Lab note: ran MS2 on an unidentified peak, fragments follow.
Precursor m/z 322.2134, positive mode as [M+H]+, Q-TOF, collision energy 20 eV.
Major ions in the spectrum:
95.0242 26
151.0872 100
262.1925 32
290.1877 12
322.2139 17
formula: C17H27N3O3
smiles: COC(=O)C1(NC(=O)c2cnn(C(C)(C)C)c2)CCC(C)CC1
